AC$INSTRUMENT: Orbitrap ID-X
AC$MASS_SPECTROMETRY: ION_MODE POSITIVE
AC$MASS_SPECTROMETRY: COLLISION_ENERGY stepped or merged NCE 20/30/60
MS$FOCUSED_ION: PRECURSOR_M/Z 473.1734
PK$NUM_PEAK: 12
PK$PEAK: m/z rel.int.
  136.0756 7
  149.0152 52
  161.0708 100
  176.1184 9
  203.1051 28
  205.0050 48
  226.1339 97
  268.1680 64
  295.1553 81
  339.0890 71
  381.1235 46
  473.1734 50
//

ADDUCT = [M+H]+
FRAGMENTS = 339.0890 C19H16ClN2O2+, 295.1553 C17H19N4O+, 226.1339 C14H16N3+
FORMULA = C27H25ClN4O2
CLASS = Benzene and substituted derivatives / Anilides
GROUPS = amide; secondary amine; aniline nitrogen; benzene ring; pyridine; piperazine; furan
SMILES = O=C(c1ccc(-c2ccc(Cl)cc2)o1)N(Cc1ccccn1)c1ccc(N2CCNCC2)cc1
NAME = MK2-IN-1
